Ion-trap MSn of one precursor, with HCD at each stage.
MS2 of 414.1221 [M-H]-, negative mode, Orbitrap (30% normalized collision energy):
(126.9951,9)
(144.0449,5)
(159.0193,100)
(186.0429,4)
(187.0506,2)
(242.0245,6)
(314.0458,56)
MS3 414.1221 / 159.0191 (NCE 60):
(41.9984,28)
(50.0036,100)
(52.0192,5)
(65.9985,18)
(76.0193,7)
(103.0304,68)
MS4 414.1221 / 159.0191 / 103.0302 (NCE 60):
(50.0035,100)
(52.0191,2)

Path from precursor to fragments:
C21H21ClN3O4-, minus C13H18ClNO2 gives C8H3N2O2-, minus C2O2 gives C6H3N2-
FORMULA	C21H22ClN3O4
SMILES	CC(Oc1ccccc1Cl)C(=O)Nc1ccc2onc(CN3CCOCC3)c2c1
